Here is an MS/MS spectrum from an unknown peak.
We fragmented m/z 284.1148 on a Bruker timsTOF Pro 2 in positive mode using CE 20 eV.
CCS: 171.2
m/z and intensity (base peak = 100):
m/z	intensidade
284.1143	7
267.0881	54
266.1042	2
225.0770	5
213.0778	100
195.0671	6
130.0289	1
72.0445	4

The [M+H]+ assignment implies a neutral mass of 284.1148 - 1.0073 = 283.1075 Da.
formula_candidates=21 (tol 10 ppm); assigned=C14H13N5O2; error=+2.1 ppm; rdbe=11
Going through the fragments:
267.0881 C14H11N4O2+, loss of ammonia (H3N)
225.0770 C12H9N4O+, loss of C2H5NO
213.0778 C11H9N4O+, loss of C3H5NO
195.0671 C11H7N4+, loss of C3H7NO2
72.0445 C3H6NO+, loss of C11H8N4O
Fragmentation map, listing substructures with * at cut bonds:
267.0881 *C(=O)CCn1ccc(NC(=O)c2ccc(C#N)cc2)n1
225.0770 *Cn1ccc(NC(=O)c2ccc(C#N)cc2)n1
213.0778 *n1ccc(NC(=O)c2ccc(C#N)cc2)n1
72.0445 *CCC(N)=O
The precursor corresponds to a C14H13N5O2 species with structure N#Cc1ccc(C(=O)Nc2ccn(CCC(N)=O)n2)cc1.
